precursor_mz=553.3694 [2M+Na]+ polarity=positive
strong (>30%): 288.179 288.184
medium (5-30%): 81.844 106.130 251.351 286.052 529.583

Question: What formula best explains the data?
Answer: C13H23N5O
Question: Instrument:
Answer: Bruker timsTOF Pro 2
Question: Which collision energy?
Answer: 60 eV
Question: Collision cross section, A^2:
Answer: 260.5
